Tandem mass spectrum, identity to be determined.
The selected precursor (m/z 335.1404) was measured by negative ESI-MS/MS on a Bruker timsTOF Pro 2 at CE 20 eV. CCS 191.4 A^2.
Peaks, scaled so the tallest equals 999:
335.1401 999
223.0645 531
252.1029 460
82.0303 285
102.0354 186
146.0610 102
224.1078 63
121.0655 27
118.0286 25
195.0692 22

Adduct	[M-H]-
Neutral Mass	336.1474
Precursor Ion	C20H19N2O3-
Fragments	252.1029 C16H14NO2-, 223.0645 C14H9NO2-, 82.0303 C4H4NO-
Formula	C20H20N2O3
Rdbe	12
Groups	amide; benzene ring
Smiles	CCOc1ccc(C(NC(=O)c2ocnc2C)c2ccccc2)cc1
